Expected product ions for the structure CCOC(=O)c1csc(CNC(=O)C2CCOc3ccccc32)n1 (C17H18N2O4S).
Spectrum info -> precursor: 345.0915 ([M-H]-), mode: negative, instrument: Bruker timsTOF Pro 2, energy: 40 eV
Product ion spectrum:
81.976 7 C3NS-
82.983 12 C3HNS-
83.991 12 C3H2NS-
83.995 7
127.982 27 C4H2NO2S-
133.066 100 C9H9O-
156.013 41 C6H6NO2S-
159.044 5
CCS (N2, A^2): 188.1
